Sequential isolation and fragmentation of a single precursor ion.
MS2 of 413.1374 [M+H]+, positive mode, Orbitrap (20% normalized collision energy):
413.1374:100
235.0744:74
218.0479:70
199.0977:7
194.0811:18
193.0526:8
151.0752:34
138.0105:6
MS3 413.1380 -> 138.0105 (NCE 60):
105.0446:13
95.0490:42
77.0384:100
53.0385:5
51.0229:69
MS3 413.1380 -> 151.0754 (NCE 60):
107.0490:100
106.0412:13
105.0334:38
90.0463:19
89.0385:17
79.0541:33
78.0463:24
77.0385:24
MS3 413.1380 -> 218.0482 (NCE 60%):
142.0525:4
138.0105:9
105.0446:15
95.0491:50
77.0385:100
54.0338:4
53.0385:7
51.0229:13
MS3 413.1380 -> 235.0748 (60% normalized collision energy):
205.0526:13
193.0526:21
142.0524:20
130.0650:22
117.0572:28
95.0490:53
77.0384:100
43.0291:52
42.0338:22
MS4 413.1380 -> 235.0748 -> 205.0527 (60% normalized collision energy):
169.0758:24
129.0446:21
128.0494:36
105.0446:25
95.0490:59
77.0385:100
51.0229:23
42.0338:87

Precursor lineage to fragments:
C21H22ClN4O3+ -(C12H11ClN4O)-> C9H11O2+
C21H22ClN4O3+ -(C10H13NO3)-> C11H9ClN3+
C21H22ClN4O3+ -(C10H10O3)-> C11H12ClN4+ -(H2N2)-> C11H10ClN2+
Proposed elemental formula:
C21H21ClN4O3
Putative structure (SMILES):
COc1ccc(CC(=O)NN=Cc2c(C)nn(-c3ccccc3)c2Cl)cc1OC
